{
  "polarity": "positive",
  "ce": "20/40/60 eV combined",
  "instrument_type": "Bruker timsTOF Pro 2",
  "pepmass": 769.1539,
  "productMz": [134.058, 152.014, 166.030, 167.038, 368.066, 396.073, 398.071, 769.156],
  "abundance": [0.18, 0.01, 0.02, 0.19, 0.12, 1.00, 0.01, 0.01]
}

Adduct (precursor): [2M+Na]+
Which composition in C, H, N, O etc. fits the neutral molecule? C14H14F3N5O2S
Which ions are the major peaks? 167.038 C6H7N4S+
How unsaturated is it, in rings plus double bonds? 9
Suggested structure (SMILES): O=C1NCCCCC1Sc1nnnn1-c1ccc(OC(F)(F)F)cc1
